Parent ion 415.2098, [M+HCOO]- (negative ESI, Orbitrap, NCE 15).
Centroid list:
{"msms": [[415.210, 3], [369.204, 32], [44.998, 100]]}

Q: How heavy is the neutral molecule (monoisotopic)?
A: 370.2117
Q: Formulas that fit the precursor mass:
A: C19H26N6O2 (-0.3 ppm), C16H32F2N2O3S (+3.9 ppm), C17H31N4O3P (-4.8 ppm); 24 CHNOPSFCl formulas within 5 ppm
Q: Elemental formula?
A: C19H26N6O2
Q: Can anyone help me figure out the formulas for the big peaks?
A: 369.204 C19H25N6O2-
Q: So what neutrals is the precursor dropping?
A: CH2O2 (formic acid from the adduct) to 369.204
Q: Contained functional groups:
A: urea, benzene ring, piperidine, imidazole
Q: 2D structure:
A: Cc1nc2ccccc2n1CCNC(=O)N1CCC(N2CCNC2=O)CC1
